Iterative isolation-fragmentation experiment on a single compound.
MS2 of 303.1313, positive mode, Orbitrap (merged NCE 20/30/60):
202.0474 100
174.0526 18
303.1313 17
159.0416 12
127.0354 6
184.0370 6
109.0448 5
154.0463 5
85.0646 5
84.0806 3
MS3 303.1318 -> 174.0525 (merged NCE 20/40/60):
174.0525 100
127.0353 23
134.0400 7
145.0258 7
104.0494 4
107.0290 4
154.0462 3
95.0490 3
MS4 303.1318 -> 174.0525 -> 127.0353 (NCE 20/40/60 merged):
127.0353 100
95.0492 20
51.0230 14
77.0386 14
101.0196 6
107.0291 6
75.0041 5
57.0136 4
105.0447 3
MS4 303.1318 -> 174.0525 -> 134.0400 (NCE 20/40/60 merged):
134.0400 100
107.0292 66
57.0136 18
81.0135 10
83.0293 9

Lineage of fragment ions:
C14H18F3N2O2+ -(C6H11NO2)-> C8H7F3N+ -(CH2FN)-> C7H5F2+
C14H18F3N2O2+ -(C6H11NO2)-> C8H7F3N+ -(F2H2)-> C8H5FN+
adduct	[M+H]+
formula	C14H17F3N2O2
smiles	CNc1ccc(C(F)(F)F)cc1C(=O)NC1(C)CCOC1
